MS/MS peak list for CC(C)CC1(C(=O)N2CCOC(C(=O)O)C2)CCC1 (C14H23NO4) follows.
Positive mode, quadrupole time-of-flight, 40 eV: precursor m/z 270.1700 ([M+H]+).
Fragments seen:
30-100%:
69.070 [C5H9+]	86.060 [C4H8NO+]	93.070 [C7H9+]	167.094 [C9H13NO2+]
5-30%:
77.039 [C6H5+]	79.055 [C6H7+]	83.050 [C5H7O+]	91.055 [C7H7+]	97.065 [C6H9O+]	111.068 [C6H9NO+]	111.117 [C8H15+]	112.076 [C6H10NO+]	124.076 [C7H10NO+]	132.066 [C5H10NO3+]	140.071 [C7H10NO2+]	213.099 [C10H15NO4+]
